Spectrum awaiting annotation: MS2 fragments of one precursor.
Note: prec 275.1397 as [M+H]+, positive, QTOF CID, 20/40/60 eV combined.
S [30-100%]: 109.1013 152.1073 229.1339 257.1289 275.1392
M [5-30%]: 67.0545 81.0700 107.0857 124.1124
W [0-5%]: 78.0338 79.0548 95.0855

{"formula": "C15H18N2O3", "smiles": "C1CCC2(C1)CCN(C(=O)c1ccc(C(=O)O)nc1)C2"}
